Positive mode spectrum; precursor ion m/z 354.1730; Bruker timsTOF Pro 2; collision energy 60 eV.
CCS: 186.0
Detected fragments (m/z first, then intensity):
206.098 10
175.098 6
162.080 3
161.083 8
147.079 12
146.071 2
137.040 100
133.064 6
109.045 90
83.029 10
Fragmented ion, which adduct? [M+H]+. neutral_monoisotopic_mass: 353.1652. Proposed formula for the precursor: C19H21FN5O+. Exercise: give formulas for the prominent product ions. 206.098 C12H13FNO+; 137.040 C8H6FO+; 109.045 C7H6F+. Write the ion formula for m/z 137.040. C8H6FO+. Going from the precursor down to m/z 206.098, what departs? C7H8N4. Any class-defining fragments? 109.045 = fluorobenzyl. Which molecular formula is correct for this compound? C19H20FN5O. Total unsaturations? 12. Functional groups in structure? amide; aniline nitrogen; benzene ring; pyridine; piperazine; pyrazole; aryl fluoride. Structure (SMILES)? C1CN(c2ccnc3c2cnn3C)CCN1C(=O)c1ccc(C)c(F)c1.
